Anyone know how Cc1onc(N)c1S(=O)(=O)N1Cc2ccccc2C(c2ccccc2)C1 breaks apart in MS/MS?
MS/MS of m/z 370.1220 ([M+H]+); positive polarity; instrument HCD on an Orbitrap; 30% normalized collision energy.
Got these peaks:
Ion m/z;INTENSITY (%);annotation
91.0541;9.6;C7H7+
115.0541;23.7;C9H7+
130.0649;3.7;C9H8N+
131.0728;13.1;C9H9N+
163.0168;3.3;C4H7N2O3S+
178.0280;3.7;C4H8N3O3S+
178.0777;9.1;C14H10+
179.0122;3.4;
193.1012;100.0;C15H13+
208.1122;56.7;C15H14N+
209.1198;4.3;C15H15N+
218.0271;13.0;
